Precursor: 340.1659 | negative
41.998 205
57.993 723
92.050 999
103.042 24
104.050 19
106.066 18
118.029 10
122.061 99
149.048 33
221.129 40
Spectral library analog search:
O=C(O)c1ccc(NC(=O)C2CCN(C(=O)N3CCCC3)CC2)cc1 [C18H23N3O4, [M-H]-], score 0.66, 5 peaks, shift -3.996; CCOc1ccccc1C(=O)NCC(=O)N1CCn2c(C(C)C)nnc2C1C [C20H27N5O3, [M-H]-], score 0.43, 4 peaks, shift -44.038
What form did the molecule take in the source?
[M-H]-
Formula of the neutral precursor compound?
C19H23N3O3
Molecular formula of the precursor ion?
C19H22N3O3-
Notable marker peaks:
41.998 = cyanate
Structure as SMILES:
c1cccc(NC(=O)N(CCCC)Cc2ccc(C(=O)NO)cc2)c1
Which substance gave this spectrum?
Nexturastat A
Which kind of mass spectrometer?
Orbitrap ID-X
Which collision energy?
NCE 60%
